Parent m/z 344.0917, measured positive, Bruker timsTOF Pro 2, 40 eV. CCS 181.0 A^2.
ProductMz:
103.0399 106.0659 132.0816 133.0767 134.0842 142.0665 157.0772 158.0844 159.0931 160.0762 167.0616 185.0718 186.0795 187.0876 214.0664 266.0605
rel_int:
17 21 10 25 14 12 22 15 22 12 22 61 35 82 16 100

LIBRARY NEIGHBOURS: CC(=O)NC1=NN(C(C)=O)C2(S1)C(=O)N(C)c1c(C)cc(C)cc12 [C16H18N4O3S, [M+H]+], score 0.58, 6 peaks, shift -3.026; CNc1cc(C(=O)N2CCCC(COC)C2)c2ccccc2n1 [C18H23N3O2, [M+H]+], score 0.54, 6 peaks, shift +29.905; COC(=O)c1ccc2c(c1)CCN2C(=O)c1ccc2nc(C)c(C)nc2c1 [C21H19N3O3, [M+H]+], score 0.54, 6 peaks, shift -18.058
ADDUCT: [M+H]+
CANDIDATE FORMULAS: C13H17N3O6S (+1.8 ppm), C11H14FN7O3S (-5.4 ppm), C11H11F6N5O (-6.9 ppm), C16H19F2NOS2 (-9.3 ppm); 87 CHNOPSFCl formulas within 10 ppm
FORMULA: C13H17N3O6S
FRAGMENTS: 266.0605 C11H12N3O3S+; 187.0876 C11H11N2O+; 185.0718 C11H9N2O+; 133.0767 C8H9N2+; 106.0659 C7H8N+
NAME: 2-methoxy-2-methyl-2-[(1-sulfamoyl-2,3-dihydro-1H-indol-6-yl)carbamoyl]acetic acid
SMILES: COC(C)(C(=O)O)C(=O)Nc1ccc2c(c1)N(S(N)(=O)=O)CC2
